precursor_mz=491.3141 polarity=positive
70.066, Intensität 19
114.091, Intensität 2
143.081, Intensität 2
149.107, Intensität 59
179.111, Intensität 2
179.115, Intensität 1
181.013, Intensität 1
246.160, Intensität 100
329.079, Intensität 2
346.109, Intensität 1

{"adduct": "[2M+H]+", "formula": "C14H19N3O", "diagnostic_ions": "70.066 = pyrrolinium (proline/pyrrolidine immonium)", "rdbe": "7", "groups": "amide; secondary amine; pyridine; pyrrolidine", "smiles": "O=C(C1CCCN1)N1CCCC1c1cccnc1", "instrument": "Bruker timsTOF Pro 2", "collision_energy": "40 eV", "ccs": "207.3"}
